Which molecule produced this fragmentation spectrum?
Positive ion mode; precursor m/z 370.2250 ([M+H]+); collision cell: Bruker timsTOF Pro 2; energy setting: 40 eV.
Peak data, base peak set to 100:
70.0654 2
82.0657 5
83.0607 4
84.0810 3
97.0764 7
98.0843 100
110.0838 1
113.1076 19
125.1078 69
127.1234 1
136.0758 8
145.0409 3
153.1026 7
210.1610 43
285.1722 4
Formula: C20H27N5O2
Smiles: CC(C(=O)NC1CC1)N1CCN(CCc2nc(-c3ccccc3)no2)CC1
